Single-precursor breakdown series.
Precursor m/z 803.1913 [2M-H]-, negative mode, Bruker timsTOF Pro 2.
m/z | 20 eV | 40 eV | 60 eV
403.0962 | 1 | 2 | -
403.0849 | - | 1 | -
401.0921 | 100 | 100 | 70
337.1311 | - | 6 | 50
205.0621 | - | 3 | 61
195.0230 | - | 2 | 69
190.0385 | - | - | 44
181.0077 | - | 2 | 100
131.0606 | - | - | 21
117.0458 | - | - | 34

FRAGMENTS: 337.1311 C18H17N4O3-, 205.0621 C10H9N2O3-, 181.0077 C7H5N2O2S-, 131.0606 C8H7N2-, 117.0458 C7H5N2-
FORMULA: C18H18N4O5S
SMILES: COc1ccc(NC(C)=O)cc1NC(=O)CN1C=Nc2ccccc2S1(=O)=O
